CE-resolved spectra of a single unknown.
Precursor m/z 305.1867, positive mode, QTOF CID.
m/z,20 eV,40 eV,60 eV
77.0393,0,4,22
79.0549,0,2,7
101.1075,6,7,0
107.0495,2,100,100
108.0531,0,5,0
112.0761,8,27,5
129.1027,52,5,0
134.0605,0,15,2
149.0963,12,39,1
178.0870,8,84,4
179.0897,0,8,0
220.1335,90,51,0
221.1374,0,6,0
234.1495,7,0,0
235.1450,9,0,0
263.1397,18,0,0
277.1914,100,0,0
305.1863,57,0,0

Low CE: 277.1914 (C16H25N2O2+) most intense. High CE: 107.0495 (C7H7O+) most intense.
1. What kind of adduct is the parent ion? [M+H]+
2. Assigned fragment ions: 277.1914 C16H25N2O2+, 263.1397 C14H19N2O3+, 220.1335 C13H18NO2+, 178.0870 C10H12NO2+, 149.0963 C10H13O+, 134.0605 C8H8NO+, 129.1027 C6H13N2O+, 112.0761 C6H10NO+
3. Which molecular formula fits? C17H24N2O3
4. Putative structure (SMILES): CC(C)Oc1cccc(CC(=O)N2CCNC(=O)C2(C)C)c1
